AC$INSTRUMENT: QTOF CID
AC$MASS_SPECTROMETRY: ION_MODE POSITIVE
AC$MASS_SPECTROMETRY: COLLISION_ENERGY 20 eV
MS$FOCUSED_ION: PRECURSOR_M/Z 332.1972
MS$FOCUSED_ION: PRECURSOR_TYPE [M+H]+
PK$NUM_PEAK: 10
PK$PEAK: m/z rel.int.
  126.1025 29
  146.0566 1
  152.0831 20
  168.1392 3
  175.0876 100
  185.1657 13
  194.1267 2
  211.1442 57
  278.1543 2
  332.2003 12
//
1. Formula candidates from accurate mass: C18H25N3O3 (+1.0 ppm), C15H29ClF3NO (+2.9 ppm), C13H26ClN7O (+3.6 ppm); 24 CHNOPSFCl formulas within 10 ppm
2. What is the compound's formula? C18H25N3O3
3. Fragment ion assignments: 175.0876 C10H11N2O+, 152.0831 C7H10N3O+
4. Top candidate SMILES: OC1CC(NC(=O)c2ccc(NCC3CC3)nc2)C12CCOCC2
